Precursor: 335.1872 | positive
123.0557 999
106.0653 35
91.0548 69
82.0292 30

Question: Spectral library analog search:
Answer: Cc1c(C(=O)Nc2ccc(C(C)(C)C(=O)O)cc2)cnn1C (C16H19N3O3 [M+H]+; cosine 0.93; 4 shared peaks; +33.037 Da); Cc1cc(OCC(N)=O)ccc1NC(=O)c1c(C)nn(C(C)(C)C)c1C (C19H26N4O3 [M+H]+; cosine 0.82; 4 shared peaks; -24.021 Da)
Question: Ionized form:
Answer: [M+H]+
Question: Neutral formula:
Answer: C20H22N4O
Question: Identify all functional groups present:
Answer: amide; benzene ring; pyridine; pyrazole
Question: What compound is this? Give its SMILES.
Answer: Cc1c(C(=O)N(Cc2ccccc2)C(C)c2ccccn2)cnn1C
Question: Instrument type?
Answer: Bruker timsTOF Pro 2
Question: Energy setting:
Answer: 60 eV
Question: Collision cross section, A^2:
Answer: 178.7
